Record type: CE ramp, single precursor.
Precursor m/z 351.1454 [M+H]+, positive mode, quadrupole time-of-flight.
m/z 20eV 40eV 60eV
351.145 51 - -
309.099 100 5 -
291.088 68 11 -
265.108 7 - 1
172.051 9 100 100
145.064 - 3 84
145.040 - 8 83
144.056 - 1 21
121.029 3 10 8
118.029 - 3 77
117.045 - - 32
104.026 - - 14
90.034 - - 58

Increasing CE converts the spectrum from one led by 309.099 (C16H13N4O3+) to one led by 172.051 (C9H6N3O+).
Which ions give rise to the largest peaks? 309.099 C16H13N4O3+; 291.088 C16H11N4O2+; 172.051 C9H6N3O+; 145.064 C10H9O+; 144.056 C8H6N3+; 121.029 C7H5O2+; 118.029 C7H4NO+; 90.034 C6H4N+
What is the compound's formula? C19H18N4O3
Structure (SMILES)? CCCOC(=O)c1ccc(NC(=O)c2ccc(-n3cncn3)cc2)cc1
